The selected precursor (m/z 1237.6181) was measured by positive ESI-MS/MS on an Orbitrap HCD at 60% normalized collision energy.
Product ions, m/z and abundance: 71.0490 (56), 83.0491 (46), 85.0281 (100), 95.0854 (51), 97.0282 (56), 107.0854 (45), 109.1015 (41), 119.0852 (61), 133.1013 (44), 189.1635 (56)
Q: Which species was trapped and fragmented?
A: [M+H]+
Q: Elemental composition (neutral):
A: C59H96O27
Q: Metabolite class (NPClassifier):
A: Terpenoids / Triterpenoids
Q: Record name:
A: leiyemudanoside B
Q: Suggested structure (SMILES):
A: CC1OC(OC2C(CO)OC(OCC3OC(OC(=O)C45CCC(C)(C)CC4C4=CCC6C7(C)CCC(OC8OCC(O)C(OC9OC(CO)C(O)C(O)C9O)C8O)C(C)(CO)C7CCC6(C)C4(C)CC5)C(O)C(O)C3O)C(O)C2O)C(O)C(O)C1O
